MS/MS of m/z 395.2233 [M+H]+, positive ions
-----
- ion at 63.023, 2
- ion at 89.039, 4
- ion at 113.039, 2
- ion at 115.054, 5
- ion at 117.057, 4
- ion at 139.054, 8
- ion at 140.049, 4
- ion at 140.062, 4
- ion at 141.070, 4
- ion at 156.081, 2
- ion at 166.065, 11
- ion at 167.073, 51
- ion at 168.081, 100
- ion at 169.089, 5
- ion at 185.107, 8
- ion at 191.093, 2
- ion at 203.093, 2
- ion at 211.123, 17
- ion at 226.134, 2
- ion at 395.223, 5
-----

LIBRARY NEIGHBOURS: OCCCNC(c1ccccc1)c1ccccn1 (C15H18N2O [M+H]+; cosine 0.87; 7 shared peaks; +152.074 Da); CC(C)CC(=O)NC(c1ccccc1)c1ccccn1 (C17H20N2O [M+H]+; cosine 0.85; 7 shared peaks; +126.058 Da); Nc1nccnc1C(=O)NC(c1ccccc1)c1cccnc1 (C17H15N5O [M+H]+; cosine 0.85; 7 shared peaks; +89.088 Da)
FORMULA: C26H26N4
SMILES: c1ccc(-c2ccc(CNCCNCc3ccc(-c4ccccn4)cc3)cc2)nc1
INSTRUMENT: Orbitrap ID-X, MSn scans merged into one pseudo-MS2
COLLISION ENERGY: merged NCE 20/30/40/60
